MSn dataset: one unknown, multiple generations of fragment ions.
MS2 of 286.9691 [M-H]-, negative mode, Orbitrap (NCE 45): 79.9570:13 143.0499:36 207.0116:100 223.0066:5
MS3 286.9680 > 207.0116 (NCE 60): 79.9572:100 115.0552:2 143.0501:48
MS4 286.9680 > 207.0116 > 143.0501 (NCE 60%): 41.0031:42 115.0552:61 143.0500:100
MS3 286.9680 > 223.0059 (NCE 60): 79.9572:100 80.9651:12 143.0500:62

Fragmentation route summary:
C10H7O6S2- -(O3S)-> C10H7O3S-
- What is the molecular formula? C10H8O6S2
- Best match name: 1,5-NAPHTHALENEDISULFONIC ACID
- Propose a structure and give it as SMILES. O=S(=O)(O)c1cccc2c(S(=O)(=O)O)cccc12
